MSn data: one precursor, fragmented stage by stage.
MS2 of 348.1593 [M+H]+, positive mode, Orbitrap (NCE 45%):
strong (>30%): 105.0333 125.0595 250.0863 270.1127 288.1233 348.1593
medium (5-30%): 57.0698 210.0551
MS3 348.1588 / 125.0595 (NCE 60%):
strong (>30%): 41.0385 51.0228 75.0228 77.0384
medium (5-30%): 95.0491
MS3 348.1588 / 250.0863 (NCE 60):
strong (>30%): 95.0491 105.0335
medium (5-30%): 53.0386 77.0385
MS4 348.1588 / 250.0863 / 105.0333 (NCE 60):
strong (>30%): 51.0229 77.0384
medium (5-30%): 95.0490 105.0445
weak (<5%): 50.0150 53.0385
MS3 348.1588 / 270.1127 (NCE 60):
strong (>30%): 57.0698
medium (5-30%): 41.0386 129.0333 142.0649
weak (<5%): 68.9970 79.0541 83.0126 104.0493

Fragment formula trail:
C22H22NO3+, minus C6H10O gives C16H12NO2+, minus C9H7NO gives C7H5O+
C22H22NO3+, minus C6H6 gives C16H16NO3+
Formula: C22H21NO3. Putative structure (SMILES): CCCCc1c(O)[nH]c(-c2ccccc2)c(C(=O)c2ccccc2)c1=O.
